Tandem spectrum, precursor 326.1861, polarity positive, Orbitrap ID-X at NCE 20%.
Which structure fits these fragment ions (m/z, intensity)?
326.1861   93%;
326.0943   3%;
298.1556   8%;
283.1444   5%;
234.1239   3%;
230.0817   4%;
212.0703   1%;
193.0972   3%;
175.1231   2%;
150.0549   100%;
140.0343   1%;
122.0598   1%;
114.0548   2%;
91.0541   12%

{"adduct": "[M+H]+", "formula": "C19H23N3O2", "smiles": "c1cnc(OCC)c(C(=O)N2CCN(Cc3ccccc3)CC2)c1", "name": "(4-benzylpiperazin-1-yl)-(2-ethoxypyridin-3-yl)methanone"}
